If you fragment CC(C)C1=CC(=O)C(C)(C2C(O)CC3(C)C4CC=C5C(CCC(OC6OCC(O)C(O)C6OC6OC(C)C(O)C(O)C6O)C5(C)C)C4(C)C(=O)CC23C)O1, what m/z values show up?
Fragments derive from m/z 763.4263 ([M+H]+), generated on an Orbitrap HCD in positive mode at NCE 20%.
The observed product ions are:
485.326[100] "C30H45O5+",
467.315[25] "C30H43O4+",
449.305[16] "C30H41O3+",
309.221[6] "C22H29O+",
135.080[3] "C9H11O+",
277.143[3] "C16H21O4+",
431.294[2] "C30H39O2+"
